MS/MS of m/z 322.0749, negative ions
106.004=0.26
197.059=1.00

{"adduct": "[M-H]-", "candidate_formulas": "C8H12ClF2N9O (+0.1 ppm), C17H14N3O2P (-0.6 ppm), C18H14ClN3O (-1.1 ppm), C19H9N5O (+4.5 ppm); 29 CHNOPSFCl formulas within 5 ppm", "formula": "C18H14ClN3O", "groups": "nitrile, benzene ring, aryl chloride", "smiles": "N#Cc1nc(Cc2ccccc2)oc1NCc1ccccc1Cl", "instrument": "Orbitrap ID-X", "collision_energy": "NCE 20"}
